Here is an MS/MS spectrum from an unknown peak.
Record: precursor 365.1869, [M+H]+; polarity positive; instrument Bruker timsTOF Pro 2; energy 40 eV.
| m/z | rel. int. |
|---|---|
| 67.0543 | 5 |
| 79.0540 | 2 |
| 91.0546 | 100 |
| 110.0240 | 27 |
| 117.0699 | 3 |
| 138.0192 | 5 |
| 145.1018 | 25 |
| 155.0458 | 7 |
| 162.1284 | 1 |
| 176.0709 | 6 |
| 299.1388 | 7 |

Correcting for [M+H]+, the parent compound comes out at 365.1869 - 1.0073 = 364.1796 Da.
Only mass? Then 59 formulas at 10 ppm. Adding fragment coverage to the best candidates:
C19H25FN2O4 -0.6 ppm, 96%
C13H26FN6O3P +2.3 ppm, 97%
C22H24N2O3 +2.6 ppm, 100%
C12H22F2N8O3 +3.7 ppm, 93%
C17H25ClN6O +4.9 ppm, 93%
C22H24N2O3 was retained as the molecular formula: +2.6 ppm, RDBE 12, best fragment agreement.
Main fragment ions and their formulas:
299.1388 C17H19N2O3+, loss of C5H6
176.0709 C10H10NO2+, loss of C12H15NO
155.0458 C6H7N2O3+, loss of C16H18
145.1018 C11H13+, loss of C11H12N2O3
138.0192 C6H4NO3+, loss of C16H21N
117.0699 C9H9+, loss of C13H16N2O3
110.0240 C5H4NO2+, loss of C17H21NO
91.0546 C7H7+, loss of C15H18N2O3
67.0543 C5H7+, loss of C17H18N2O3
Fragmentation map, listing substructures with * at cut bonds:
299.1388 *C1C(=O)N(CC(=O)NCC2(c3ccccc3)CCC2)C(=O)C1*
176.0709 *CN1C(=O)C2C3C=CC(C3)C2C1=O
145.1018 *CC1(c2ccccc2)CCC1
91.0546 *C1C2C=CC(C2)C1*
Annotation: O=C(CN1C(=O)C2C3C=CC(C3)C2C1=O)NCC1(c2ccccc2)CCC1, C22H24N2O3
